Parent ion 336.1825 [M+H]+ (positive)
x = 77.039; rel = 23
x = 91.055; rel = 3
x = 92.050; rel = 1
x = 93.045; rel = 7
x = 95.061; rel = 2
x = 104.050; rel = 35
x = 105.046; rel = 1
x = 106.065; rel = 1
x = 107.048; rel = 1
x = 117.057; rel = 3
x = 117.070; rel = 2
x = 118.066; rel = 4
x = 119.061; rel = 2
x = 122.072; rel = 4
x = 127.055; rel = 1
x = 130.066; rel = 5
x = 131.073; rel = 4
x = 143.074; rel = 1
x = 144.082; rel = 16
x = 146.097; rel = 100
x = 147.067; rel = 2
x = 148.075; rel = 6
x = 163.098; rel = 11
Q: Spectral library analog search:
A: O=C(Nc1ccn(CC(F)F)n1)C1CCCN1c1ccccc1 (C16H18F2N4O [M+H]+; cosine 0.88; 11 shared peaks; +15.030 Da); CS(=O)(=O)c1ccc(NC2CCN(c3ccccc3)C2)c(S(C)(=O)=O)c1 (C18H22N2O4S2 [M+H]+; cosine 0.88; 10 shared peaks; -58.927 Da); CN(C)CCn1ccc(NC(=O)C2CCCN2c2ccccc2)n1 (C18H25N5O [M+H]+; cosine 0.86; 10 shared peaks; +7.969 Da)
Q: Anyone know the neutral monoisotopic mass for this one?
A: 335.1746
Q: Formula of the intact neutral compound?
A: C19H21N5O
Q: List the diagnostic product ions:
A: 77.039 = phenyl
Q: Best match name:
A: N-{1,3-dimethyl-1H-pyrazolo[3,4-b]pyridin-5-yl}-1-phenylpyrrolidine-2-carboxamide
Q: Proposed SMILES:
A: Cc1nn(C)c2ncc(NC(=O)C3CCCN3c3ccccc3)cc12
Q: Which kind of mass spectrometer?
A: Bruker timsTOF Pro 2
Q: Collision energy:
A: 60 eV
Q: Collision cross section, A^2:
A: 185.6
